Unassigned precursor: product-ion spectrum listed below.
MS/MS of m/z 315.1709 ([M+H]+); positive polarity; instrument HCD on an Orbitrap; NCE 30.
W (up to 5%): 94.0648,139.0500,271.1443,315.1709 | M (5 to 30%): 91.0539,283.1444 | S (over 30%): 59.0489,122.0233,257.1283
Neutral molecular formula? C18H22N2O3. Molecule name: 2-(2-methoxyethoxy)-N-(3-phenylpropyl)isonicotinamide. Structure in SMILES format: COCCOc1cc(C(=O)NCCCc2ccccc2)ccn1.
